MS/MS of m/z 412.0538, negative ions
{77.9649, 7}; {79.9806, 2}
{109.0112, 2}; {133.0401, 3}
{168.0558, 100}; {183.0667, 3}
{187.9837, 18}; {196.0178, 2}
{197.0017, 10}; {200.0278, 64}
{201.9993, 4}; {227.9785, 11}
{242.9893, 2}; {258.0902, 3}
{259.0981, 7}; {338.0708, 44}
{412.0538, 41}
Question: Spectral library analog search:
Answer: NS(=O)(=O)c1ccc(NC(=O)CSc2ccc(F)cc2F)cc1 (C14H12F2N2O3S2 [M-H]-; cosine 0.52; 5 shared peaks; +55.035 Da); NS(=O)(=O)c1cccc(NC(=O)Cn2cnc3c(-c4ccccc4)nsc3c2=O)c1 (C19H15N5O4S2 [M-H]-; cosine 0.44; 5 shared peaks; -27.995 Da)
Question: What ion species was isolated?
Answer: [M-H]-
Question: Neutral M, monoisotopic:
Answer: 413.0616
Question: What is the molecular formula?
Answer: C18H15N5O3S2
Question: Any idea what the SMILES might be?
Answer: O=S(N)(=O)c1ccc(NC(=O)CSc2nnc3ccc4ccccc4n23)cc1
Question: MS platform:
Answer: Orbitrap ID-X
Question: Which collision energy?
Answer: merged NCE 20/30/60
